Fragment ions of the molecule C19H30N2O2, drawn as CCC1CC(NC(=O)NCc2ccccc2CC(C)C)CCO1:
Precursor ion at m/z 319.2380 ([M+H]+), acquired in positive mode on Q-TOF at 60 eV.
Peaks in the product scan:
strong (>30%): 105.071
medium (5-30%): 77.039 79.055 103.055 119.087
weak (<5%): 91.055 93.071 95.086
CCS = 179.5
